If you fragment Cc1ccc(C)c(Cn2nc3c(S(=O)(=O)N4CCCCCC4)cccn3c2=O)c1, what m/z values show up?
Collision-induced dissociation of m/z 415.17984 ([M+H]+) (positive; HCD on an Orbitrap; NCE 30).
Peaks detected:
415.17999 (78, C21H27N4O3S+), 309.10233 (36), 297.10184 (217, C12H17N4O3S+), 119.08513 (999, C9H11+), 110.09601 (35), 98.09604 (88, C6H12N+)
